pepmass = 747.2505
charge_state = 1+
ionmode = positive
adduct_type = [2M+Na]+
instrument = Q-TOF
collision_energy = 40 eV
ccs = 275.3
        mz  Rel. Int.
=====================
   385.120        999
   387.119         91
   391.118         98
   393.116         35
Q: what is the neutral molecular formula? C18H22N2O4S
Elemental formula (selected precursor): C36H44N4NaO8S2+
